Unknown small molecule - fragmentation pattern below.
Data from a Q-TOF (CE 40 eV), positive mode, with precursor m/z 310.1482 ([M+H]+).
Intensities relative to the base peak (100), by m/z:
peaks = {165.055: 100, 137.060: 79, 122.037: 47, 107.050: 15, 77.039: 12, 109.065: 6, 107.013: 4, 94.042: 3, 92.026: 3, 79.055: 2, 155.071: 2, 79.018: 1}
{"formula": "C16H23NO3S", "smiles": "COc1cc(OC)cc(C(=O)N2CCSC(C)(C)CC2)c1"}
